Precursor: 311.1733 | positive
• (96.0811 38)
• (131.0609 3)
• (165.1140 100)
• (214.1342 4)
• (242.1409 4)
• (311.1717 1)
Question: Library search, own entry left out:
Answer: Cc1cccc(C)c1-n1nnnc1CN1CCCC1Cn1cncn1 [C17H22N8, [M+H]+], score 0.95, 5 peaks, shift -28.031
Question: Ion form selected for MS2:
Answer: [M+H]+
Question: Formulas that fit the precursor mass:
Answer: C15H18N8 (+1.9 ppm), C9H20F2N8O2 (-5.5 ppm), C14H30O3S2 (+7.7 ppm), C12H22N8S (-9.0 ppm); 25 CHNOPSFCl formulas within 10 ppm
Question: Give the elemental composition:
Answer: C15H18N8
Question: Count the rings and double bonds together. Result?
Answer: 11
Question: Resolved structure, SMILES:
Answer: N1(Cc2nnnn2-c2ccccc2)CCCC1Cn1cncn1
Question: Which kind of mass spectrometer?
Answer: Bruker timsTOF Pro 2
Question: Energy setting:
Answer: 20 eV
Question: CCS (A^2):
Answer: 173.8
